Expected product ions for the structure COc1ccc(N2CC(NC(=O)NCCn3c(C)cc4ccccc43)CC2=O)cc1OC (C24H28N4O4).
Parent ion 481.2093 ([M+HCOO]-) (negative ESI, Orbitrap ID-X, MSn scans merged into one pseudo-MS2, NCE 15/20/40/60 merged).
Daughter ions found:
LARGE | 130.066; 159.032; 188.035; 203.059; 216.114; 218.082
MEDIUM | 41.998; 44.998; 59.025; 131.038; 132.045; 133.017; 148.040; 160.040; 204.054; 435.204
